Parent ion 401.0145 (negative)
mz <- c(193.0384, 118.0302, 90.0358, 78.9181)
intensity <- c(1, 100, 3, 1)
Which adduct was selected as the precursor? [M-H]-. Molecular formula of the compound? C18H15BrN2O4. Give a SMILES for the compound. c1(NC(=O)C(C)Oc2ccc(C#N)cc2)cc2c(cc1Br)OCCO2. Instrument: Bruker timsTOF Pro 2. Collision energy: 60 eV. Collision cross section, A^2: 188.3.
